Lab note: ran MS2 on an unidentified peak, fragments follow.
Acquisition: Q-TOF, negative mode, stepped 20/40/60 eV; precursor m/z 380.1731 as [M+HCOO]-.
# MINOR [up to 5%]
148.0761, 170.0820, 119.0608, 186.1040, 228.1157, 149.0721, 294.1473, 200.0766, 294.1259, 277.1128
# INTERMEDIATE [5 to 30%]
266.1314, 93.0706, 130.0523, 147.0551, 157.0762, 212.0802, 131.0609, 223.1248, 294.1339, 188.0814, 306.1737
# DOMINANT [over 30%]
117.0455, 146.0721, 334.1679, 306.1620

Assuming [M+HCOO]-, subtracting the adduct gives 380.1731 - 44.9982 = 335.1749 Da for the neutral.
Mass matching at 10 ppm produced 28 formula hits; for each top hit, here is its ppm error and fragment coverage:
C19H21N5O +0.9 ppm, 100%
C16H22FN5O2 -2.6 ppm, 99%
C17H26N3O2P -4.1 ppm, 99%
C14H21F4N5 +4.7 ppm, 94%
C16H25N5OS -9.2 ppm, 91%
Consensus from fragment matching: C19H21N5O (+0.9 ppm error, RDBE 12).
Candidate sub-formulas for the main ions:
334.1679 C19H20N5O-, loss of formic acid from the adduct (CH2O2)
306.1620 C19H20N3O-, loss of CH2N2O2
266.1314 C16H16N3O-, loss of C4H6N2O2
146.0721 C8H8N3-, loss of C12H14N2O3
117.0455 C7H5N2-, loss of C13H17N3O3
Fragment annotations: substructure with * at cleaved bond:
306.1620 *C(*)(CCC#C)CCC(=O)NCc1nc2ccccc2n1C1CC1
146.0721 *NCc1nc2ccccc2n1*
117.0455 *c1nc2ccccc2n1*
We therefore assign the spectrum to C#CCCC1(CCC(=O)NCc2nc3ccccc3n2C2CC2)N=N1, a compound of formula C19H21N5O.
